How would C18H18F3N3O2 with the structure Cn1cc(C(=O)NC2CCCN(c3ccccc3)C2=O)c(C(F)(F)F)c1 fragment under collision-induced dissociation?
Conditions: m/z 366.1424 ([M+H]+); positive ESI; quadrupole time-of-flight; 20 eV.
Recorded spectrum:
strong (>30%): 366.142 [C18H19F3N3O2+] 176.033 [C7H5F3NO+] 346.137 [C18H18F2N3O2+]
medium (5-30%): 348.133 [C18H17F3N3O+] 146.097 174.092 [C11H12NO+] 326.131 [C18H17FN3O2+]
weak (<5%): 106.066
